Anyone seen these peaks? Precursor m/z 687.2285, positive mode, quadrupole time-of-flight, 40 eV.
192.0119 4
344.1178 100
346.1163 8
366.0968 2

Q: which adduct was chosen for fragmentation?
[2M+H]+
Chemical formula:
C16H17N5O2S
Ion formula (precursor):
C32H35N10O4S2+
